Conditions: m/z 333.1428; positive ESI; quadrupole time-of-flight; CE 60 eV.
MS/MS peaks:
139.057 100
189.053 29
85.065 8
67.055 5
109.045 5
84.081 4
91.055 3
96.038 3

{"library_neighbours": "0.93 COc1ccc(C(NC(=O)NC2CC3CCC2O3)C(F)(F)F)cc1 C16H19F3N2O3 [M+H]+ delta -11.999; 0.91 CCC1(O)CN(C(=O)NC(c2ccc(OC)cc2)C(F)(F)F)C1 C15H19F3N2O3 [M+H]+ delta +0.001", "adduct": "[M+H]+", "candidate_formulas": "C15H19F3N2O3 (+2.2 ppm), C12H21ClN6O3 (-2.5 ppm), C9H20F3N6O2P (+5.4 ppm); 61 CHNOPSFCl formulas within 10 ppm", "formula": "C15H19F3N2O3", "precursor_ion": "C15H20F3N2O3+", "fragments": "189.053 C9H8F3O+, 85.065 C5H9O+, 84.081 C5H10N+, 67.055 C5H7+", "groups": "methoxy; urea; benzene ring; trifluoromethyl", "smiles": "COc1ccc(C(NC(=O)NCC2CCCO2)C(F)(F)F)cc1"}
